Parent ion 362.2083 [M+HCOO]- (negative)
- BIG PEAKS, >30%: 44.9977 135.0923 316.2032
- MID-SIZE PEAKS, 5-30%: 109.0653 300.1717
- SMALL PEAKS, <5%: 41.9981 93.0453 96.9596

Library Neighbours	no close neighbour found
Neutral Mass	317.2103
Candidate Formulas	C18H27N3O2 (-0.7 ppm), C11H24FN9O (+4.1 ppm), C15H28FN3O3 (-4.3 ppm); 7 CHNOPSFCl formulas within 5 ppm
Formula	C18H27N3O2
Fragments	316.2032 C18H26N3O2-, 300.1717 C17H22N3O2-, 135.0923 C8H11N2-
Smiles	CC(C)c1cncc(NC(=O)C2CCC(C(=O)N(C)C)CC2)c1
Instrument	Orbitrap ID-X
Collision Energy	NCE 60%
